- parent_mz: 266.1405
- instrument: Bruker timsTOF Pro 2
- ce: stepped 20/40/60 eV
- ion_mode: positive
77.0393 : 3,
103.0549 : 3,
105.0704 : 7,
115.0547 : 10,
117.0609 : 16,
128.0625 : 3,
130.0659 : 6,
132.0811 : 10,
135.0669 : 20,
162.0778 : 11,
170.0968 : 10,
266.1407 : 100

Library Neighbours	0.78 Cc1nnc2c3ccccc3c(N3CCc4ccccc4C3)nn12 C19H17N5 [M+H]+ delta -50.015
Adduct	[M+H]+
Formula	C15H15N5
Precursor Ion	C15H16N5+
Diagnostic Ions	77.0393 = phenyl
Smiles	Cc1nnc2ccc(N3CCc4ccccc4C3)nn12
